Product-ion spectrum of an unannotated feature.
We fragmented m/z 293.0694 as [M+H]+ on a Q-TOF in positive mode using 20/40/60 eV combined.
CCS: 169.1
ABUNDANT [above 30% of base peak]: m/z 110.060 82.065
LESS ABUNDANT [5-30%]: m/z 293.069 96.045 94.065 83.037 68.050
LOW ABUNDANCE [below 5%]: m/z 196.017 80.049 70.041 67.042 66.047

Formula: C14H13ClN2O3
Smiles: COc1cc(C#N)cc(Cl)c1OCc1c(C)noc1C
